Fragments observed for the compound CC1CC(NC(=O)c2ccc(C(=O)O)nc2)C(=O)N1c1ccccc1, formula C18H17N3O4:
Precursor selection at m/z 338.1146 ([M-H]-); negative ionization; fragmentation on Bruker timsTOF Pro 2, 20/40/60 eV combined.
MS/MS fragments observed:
abundant (above 30% of base peak): m/z 294.124 [C17H16N3O2-]
less abundant (5-30%): m/z 78.035 [C5H4N-] 92.050 [C6H6N-] 187.088 [C11H11N2O-] 338.114 [C18H16N3O4-]
low abundance (below 5%): m/z 175.052 [C9H7N2O2-] 214.075 [C12H10N2O2-] 215.082 [C12H11N2O2-]
Collision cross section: 194.1
